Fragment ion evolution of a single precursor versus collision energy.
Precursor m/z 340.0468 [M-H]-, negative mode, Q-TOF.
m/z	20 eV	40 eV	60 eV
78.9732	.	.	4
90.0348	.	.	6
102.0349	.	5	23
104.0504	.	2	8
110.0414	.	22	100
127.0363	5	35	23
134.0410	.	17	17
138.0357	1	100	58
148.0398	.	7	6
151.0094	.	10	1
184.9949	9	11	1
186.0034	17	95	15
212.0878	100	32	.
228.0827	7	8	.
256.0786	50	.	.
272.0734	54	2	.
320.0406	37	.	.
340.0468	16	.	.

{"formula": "C15H13F2NO4S", "smiles": "O=C(O)c1cccc(CNS(=O)(=O)Cc2c(F)cccc2F)c1"}
